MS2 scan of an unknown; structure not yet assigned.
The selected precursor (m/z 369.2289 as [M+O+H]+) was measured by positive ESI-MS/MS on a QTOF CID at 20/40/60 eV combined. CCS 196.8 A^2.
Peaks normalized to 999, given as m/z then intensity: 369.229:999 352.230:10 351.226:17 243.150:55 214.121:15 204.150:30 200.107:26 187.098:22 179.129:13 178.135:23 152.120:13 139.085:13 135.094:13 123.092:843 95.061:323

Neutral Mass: 352.2263
Precursor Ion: C21H29N4O2+
Formula: C21H28N4O
Groups: methoxy; tertiary amine; benzene ring; indole; piperidine; pyrazole
Smiles: CCn1cc(CCN2CCC(c3c[nH]c4ccc(OC)cc34)CC2)cn1
Name: 3-{1-[2-(1-ethyl-1H-pyrazol-4-yl)ethyl]piperidin-4-yl}-5-methoxy-1H-indole
